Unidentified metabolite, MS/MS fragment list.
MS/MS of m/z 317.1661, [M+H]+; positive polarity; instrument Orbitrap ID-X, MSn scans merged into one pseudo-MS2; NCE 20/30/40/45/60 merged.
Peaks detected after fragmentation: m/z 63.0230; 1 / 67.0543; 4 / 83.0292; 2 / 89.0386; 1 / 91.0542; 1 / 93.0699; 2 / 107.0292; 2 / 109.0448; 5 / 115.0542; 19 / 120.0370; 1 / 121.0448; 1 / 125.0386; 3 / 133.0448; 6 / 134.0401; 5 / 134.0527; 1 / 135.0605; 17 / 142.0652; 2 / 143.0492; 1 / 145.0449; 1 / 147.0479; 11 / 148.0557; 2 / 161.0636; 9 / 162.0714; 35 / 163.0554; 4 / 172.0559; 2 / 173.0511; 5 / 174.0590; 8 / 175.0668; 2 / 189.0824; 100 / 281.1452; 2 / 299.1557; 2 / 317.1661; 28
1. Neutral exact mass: 316.1587
2. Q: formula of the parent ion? C18H22FN2O2+
3. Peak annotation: 189.0824 C11H10FN2+; 174.0590 C10H7FN2+; 135.0605 C9H8F+
4. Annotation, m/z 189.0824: C11H10FN2+
5. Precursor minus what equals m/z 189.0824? C7H12O2
6. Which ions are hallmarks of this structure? 109.0448 = fluorobenzyl
7. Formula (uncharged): C18H21FN2O2
8. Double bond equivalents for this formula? 9
9. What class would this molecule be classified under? Isoindoles
10. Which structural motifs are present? alcohol, benzene ring, imidazole, aryl fluoride
11. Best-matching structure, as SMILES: OC1CCC(C(O)CC2c3c(F)cccc3-c3cncn32)CC1
